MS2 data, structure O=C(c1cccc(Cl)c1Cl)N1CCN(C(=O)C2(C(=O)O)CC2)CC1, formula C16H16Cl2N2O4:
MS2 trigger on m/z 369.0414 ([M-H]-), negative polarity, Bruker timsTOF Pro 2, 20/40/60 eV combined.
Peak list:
m/z,Height,Ion
83.048,9,C5H7O-
84.043,6,
110.060,10,C6H8NO-
111.054,14,C5H7N2O-
144.961,100,C6H3Cl2-
213.979,4,
325.050,34,C15H15Cl2N2O2-
369.042,28,C16H15Cl2N2O4-
CCS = 193.2
